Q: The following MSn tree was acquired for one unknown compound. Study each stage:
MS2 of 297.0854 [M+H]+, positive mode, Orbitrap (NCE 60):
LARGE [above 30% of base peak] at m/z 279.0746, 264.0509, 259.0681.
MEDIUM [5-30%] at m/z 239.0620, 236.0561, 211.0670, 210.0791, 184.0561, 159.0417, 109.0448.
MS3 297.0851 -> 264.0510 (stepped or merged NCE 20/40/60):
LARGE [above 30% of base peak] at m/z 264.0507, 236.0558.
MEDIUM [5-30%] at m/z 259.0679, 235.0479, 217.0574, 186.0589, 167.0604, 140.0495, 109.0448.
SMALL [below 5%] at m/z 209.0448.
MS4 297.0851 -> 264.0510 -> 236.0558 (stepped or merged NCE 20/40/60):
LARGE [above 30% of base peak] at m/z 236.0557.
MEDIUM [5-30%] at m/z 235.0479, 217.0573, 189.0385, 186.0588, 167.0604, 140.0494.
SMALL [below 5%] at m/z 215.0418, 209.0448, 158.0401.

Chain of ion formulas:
C14H12F3N2O2+ -(CH5O)-> C13H7F3N2O+ -(CO)-> C12H7F3N2+
MolecularFormula:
C14H11F3N2O2
Into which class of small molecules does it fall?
Benzene and substituted derivatives / Trifluoromethylbenzenes
Structure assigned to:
Flunixin
What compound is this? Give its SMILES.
Cc1c(Nc2ncccc2C(=O)O)cccc1C(F)(F)F
